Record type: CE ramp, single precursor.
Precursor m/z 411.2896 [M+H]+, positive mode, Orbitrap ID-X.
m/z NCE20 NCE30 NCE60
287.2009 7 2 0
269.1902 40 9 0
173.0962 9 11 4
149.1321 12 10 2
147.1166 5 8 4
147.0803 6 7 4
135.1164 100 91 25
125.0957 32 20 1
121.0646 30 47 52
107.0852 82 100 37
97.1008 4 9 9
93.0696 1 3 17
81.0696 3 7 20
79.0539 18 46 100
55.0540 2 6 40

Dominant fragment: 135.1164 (C10H15+) at low energy, 79.0539 (C6H7+) at high energy.
FRAGMENTS	269.1902 C19H25O+, 173.0962 C12H13O+, 149.1321 C11H17+, 135.1164 C10H15+, 125.0957 C8H13O+, 121.0646 C8H9O+, 107.0852 C8H11+, 93.0696 C7H9+
FORMULA	C27H38O3
CLASS	Steroids and steroid derivatives / Steroid esters
NAME	Boldenone Cypionate
SMILES	CC12C=CC(=O)C=C1CCC1C2CCC2(C)C(OC(=O)CCC3CCCC3)CCC12
